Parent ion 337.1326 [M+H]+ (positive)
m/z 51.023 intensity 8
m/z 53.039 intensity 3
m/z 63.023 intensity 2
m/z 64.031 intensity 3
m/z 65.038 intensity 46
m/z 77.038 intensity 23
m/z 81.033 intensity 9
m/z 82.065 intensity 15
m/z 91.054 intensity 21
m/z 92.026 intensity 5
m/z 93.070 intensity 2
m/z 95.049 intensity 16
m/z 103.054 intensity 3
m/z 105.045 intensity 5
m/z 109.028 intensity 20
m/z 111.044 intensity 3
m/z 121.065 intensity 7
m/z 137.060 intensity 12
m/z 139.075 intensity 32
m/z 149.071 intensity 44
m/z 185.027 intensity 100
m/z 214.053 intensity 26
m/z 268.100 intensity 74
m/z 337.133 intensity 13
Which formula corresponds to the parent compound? C15H20N4O3S. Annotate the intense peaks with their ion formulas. 268.100 C13H18NO3S+, 214.053 C9H12NO3S+, 185.027 C8H9O3S+, 95.049 C6H7O+, 91.054 C7H7+, 82.065 C5H8N+, 77.038 C6H5+, 65.038 C5H5+. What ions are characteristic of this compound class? 77.038 = phenyl. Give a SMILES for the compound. CCOc1ccc(S(=O)(=O)N2CCC(n3ccnn3)CC2)cc1. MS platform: Orbitrap ID-X, MSn scans merged into one pseudo-MS2. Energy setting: merged NCE 20/30/40/60.
